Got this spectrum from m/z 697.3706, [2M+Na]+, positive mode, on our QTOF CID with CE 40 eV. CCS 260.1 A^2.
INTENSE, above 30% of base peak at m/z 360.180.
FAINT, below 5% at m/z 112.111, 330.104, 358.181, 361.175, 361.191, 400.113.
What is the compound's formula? C19H23N5O. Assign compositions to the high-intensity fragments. 360.180 C19H23N5NaO+. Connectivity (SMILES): Cc1cc(C2CCCN(C(=O)c3ccc4c(c3)nc(C)n4C)C2)n[nH]1.
